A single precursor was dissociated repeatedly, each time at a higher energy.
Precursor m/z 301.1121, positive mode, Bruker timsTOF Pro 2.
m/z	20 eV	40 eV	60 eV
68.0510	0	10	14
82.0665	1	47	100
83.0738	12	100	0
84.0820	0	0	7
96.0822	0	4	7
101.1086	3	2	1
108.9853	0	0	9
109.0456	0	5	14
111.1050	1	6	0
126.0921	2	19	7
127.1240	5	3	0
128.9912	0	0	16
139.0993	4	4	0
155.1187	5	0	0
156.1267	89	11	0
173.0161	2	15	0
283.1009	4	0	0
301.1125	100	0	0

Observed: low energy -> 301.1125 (C14H19ClFN2O2+) base peak; high energy -> 82.0665 (C5H8N+) base peak.
Precursor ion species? [M+H]+. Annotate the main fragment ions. 173.0161 C8H7ClFO+, 156.1267 C8H16N2O+, 128.9912 C6H3ClF+, 126.0921 C7H12NO+, 109.0456 C7H6F+, 83.0738 C5H9N+, 82.0665 C5H8N+, 68.0510 C4H6N+. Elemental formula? C14H18ClFN2O2. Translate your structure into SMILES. CC(Oc1ccc(F)cc1Cl)C(=O)N1CCC(CN)C1.
